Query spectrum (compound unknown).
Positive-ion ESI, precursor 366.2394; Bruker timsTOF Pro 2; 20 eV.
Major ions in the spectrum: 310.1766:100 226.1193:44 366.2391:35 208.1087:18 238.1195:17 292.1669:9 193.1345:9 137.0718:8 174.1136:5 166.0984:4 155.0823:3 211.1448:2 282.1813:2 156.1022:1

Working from [M+H]+: M = 366.2394 - 1.0073 = 365.2321 Da.
Accurate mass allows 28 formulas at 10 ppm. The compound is C19H31N3O4 (+1.8 ppm, 6 rings plus double bonds).
The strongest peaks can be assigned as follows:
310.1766 C15H24N3O4+, loss of butene (C4H8)
292.1669 C15H22N3O3+, loss of C4H10O
238.1195 C11H16N3O3+, loss of C8H16O
226.1193 C10H16N3O3+, loss of C9H16O
208.1087 C10H14N3O2+, loss of C9H18O2
Candidate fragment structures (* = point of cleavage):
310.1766 *n1nc(C(=O)N(CCC(=O)O)C2CCOCC2)cc1C(C)C
238.1195 *c1cc(C(=O)N(*)CCC(=O)O)nn1C(C)(C)C
226.1193 *N(CCC(=O)O)C(=O)c1cc(C(C)C)n(*)n1
Verdict: C(CC(=O)O)N(C(=O)c1cc(C(C)C)n(C(C)(C)C)n1)C1CCOCC1 (formula C19H31N3O4).
